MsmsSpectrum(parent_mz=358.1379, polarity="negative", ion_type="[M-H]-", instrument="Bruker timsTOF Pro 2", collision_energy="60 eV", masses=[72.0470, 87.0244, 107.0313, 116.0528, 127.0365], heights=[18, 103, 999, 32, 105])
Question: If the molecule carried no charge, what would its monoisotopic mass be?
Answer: 359.1445
Question: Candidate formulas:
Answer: C14H17N9O3 (-0.7 ppm), C19H19F2N3O2 (+1.8 ppm), C25H17N3 (+8.2 ppm), C17H27FNO2PS (-9.0 ppm); 72 CHNOPSFCl formulas within 10 ppm
Question: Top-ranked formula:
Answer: C19H19F2N3O2
Question: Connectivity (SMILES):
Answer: Cc1cc(C(=O)NCC2CC(=O)N(C)C2c2ccncc2)c(F)cc1F
